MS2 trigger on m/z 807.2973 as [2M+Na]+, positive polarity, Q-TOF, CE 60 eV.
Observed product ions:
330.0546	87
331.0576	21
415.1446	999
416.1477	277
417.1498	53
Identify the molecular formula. C23H21FN2O3
